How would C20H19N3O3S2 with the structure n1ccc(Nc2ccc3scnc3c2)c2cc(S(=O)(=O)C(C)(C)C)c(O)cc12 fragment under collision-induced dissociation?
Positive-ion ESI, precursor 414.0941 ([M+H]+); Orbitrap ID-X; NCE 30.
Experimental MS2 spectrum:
strong (>30%): 340.0207 [C16H10N3O2S2+]
medium (5-30%): 358.0311 [C16H12N3O3S2+] 292.0542 [C16H10N3OS+] 414.0942 [C20H20N3O3S2+]
